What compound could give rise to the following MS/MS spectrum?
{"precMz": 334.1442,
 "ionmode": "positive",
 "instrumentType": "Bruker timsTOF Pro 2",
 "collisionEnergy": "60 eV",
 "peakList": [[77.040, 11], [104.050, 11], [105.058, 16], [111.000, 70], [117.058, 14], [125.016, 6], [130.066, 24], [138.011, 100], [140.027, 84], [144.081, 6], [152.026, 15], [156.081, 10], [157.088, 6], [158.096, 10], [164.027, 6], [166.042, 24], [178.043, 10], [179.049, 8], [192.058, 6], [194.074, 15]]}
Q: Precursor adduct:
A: [M+H]+
Q: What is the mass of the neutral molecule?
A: 333.1356
Q: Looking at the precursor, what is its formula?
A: C16H21ClN5O+
Q: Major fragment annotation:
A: 194.074 C11H13ClN+, 166.042 C9H9ClN+, 152.026 C8H7ClN+, 140.027 C7H7ClN+, 138.011 C7H5ClN+, 130.066 C9H8N+, 111.000 C6H4Cl+, 105.058 C7H7N+
Q: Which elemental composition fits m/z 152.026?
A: C8H7ClN+
Q: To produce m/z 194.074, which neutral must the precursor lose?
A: C5H8N4O
Q: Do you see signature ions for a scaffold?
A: 77.040 = phenyl
Q: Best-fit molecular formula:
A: C16H20ClN5O
Q: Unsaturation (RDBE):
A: 9
Q: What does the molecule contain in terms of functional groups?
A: amide, aniline nitrogen, benzene ring, piperidine, aryl chloride
Q: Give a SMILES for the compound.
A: CCn1cc(C(=O)NC2CCN(c3ccc(Cl)cc3)CC2)nn1
